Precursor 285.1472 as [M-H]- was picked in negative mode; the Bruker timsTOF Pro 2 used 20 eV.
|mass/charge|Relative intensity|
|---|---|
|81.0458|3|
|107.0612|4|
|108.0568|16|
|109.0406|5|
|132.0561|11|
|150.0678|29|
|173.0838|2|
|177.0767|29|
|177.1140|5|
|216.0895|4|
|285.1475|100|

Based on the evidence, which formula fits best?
C14H18N6O
Substructures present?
amide; aniline nitrogen; piperazine; pyrazole; pyrimidine
What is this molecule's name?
2-methyl-4-[4-(3-methyl-1H-pyrazole-5-carbonyl)piperazin-1-yl]pyrimidine
Structure, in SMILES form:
C1CN(C(=O)c2cc(C)n[nH]2)CCN1c1ccnc(C)n1
